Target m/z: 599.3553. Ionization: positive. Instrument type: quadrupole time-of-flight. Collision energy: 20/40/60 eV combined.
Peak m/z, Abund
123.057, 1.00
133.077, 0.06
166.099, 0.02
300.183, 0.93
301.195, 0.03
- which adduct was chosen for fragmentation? [2M+H]+
- Composition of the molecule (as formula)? C16H21N5O
- Determine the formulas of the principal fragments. 300.183 C16H22N5O+, 133.077 C8H9N2+, 123.057 C6H7N2O+
- Structure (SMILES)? Cc1nn(C)cc1C(=O)N1CCN(Cc2ccncc2)CC1
